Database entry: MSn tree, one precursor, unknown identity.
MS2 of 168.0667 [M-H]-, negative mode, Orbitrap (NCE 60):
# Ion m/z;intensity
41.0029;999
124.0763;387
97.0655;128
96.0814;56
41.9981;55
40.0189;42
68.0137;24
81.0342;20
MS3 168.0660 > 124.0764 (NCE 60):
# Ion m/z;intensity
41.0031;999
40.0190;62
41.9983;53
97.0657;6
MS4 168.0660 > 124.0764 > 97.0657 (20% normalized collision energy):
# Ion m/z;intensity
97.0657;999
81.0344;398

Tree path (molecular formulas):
C8H10NO3- -(CO2)-> C7H10NO- -(CHN)-> C6H9O-
Molecular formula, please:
C8H11NO3
Annotation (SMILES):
CC(C)(C)c1ncc(C(=O)O)o1
